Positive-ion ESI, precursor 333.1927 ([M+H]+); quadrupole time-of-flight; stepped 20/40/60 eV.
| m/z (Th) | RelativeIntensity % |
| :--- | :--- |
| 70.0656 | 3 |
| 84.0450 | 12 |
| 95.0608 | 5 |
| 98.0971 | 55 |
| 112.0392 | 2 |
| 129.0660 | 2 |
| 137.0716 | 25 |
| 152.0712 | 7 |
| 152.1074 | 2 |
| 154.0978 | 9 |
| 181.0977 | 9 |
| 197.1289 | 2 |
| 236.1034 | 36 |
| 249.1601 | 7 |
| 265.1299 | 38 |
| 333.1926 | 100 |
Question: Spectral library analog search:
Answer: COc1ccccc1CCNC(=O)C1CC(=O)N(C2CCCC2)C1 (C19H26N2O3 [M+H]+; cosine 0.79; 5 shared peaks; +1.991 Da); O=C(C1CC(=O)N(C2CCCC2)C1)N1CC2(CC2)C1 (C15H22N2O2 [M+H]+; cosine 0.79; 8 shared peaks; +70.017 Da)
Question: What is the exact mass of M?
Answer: 332.1848
Question: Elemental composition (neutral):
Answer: C17H24N4O3
Question: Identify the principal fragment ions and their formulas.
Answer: 265.1299 C12H17N4O3+; 236.1034 C11H14N3O3+; 137.0716 C7H9N2O+; 98.0971 C6H12N+; 84.0450 C4H6NO+
Question: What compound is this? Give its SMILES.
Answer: Cc1nc(C2(NC(=O)C3CC(=O)N(C4CCCC4)C3)CCC2)no1
